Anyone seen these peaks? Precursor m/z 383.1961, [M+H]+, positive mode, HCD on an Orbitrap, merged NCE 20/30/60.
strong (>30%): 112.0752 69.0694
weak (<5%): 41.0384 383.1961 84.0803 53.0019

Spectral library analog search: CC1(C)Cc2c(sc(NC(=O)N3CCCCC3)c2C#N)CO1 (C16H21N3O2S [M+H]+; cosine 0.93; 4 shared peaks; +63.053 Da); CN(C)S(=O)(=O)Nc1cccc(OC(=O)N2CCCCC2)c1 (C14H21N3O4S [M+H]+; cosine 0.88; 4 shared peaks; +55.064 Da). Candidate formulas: C18H30F3O3P (+0.9 ppm), C22H26N2O4 (-1.1 ppm), C13H28FN6O4P (-1.4 ppm), C16H35N2O2PS2 (+2.8 ppm), C11H27F4N6O2P (+5.0 ppm); 35 CHNOPSFCl formulas within 5 ppm. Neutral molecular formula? C22H26N2O4. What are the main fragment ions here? 112.0752 C6H10NO+; 69.0694 C5H9+. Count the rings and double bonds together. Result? 11. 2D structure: O=C(Oc1cccc2c(OC(=O)N3CCCCC3)cccc12)N1CCCCC1.
